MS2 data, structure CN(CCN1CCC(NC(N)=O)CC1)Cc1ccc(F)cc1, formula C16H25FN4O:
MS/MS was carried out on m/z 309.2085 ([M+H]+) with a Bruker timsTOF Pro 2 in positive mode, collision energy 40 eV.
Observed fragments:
HIGH (30-100%): [170.1297 [C8H16N3O+], 153.1033 [C8H13N2O+], 109.0454 [C7H6F+]]
MID (5-30%): [166.1036 [C10H13FN+], 127.1238 [C7H15N2+], 127.0874 [C6H11N2O+], 113.0717 [C5H9N2O+], 110.0971 [C7H12N+]]
LOW (0-5%): [99.0557 [C4H7N2O+]]
Ion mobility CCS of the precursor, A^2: 168.5
